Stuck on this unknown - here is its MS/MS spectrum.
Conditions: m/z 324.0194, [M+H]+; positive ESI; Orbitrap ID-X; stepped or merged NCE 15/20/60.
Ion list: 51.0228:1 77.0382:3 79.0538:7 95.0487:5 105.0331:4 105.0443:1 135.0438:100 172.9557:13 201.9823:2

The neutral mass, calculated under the [M+H]+ assumption, is 324.0194 - 1.0073 = 323.0121 Da.
Tolerance 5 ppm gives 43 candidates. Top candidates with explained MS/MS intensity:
C10H8ClF2N3O5 +0.2 ppm, 100%
C8H11Cl2N7OS -0.5 ppm, 100%
C15H11Cl2NO3 +1.6 ppm, 99%
Tied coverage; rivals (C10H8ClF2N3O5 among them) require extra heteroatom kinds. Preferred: C15H11Cl2NO3, +1.6 ppm, RDBE 10.
Fragment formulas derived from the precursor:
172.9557 C7H3Cl2O+, loss of C8H9NO2
135.0438 C8H7O2+, loss of C7H5Cl2NO; methylenedioxybenzyl or methoxybenzoyl
105.0331 C7H5O+, loss of C8H7Cl2NO2; benzoyl
95.0487 C6H7O+, loss of C9H5Cl2NO2
79.0538 C6H7+, loss of C9H5Cl2NO3
Candidate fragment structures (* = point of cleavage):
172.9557 *C(=O)c1c(Cl)cccc1Cl
135.0438 *Cc1ccc2c(c1)OCO2
Structural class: Benzoic acids and derivatives
What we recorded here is Alda-1, with formula C15H11Cl2NO3 and SMILES O=C(NCc1ccc2c(c1)OCO2)c1c(Cl)cccc1Cl.
